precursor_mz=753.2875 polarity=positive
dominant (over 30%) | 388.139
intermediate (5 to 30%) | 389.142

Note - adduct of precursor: [2M+Na]+. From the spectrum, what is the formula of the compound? C19H19N5O3. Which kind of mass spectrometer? Bruker timsTOF Pro 2. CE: 40 eV. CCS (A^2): 263.7.
